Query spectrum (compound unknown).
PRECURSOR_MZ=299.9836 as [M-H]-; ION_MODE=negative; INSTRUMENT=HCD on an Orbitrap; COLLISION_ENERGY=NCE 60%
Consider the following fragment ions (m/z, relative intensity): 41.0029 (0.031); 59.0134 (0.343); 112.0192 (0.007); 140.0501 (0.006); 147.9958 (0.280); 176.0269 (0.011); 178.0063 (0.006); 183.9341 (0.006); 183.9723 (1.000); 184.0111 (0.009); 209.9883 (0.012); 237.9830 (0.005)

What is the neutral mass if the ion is [M-H]-? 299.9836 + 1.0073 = 300.9909 Da.
At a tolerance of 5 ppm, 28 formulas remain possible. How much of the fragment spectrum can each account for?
C12H9Cl2NO4 0.0 ppm, 99%
C11H9ClNO5P +0.6 ppm, 99%
C6H6F3N5O2S2 -2.1 ppm, 99%
Result: C12H9Cl2NO4 (0.0 ppm, RDBE 8). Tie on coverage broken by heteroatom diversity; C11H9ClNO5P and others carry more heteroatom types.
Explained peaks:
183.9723 C8H4Cl2N-, loss of C4H4O4
147.9958 C8H3ClN-, loss of C4H5ClO4
59.0134 C2H3O2-, loss of C10H5Cl2NO2; acetate or sugar cross-ring ion
41.0029 C2HO-, loss of C10H7Cl2NO3
Fragments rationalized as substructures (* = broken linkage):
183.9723 *c1[nH]c2cc(Cl)cc(Cl)c2c1*
59.0134 *CC(=O)O
Our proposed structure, OC(=O)CCc1c(C(=O)O)[nH]c2cc(Cl)cc(Cl)c12, matches the formula C12H9Cl2NO4.
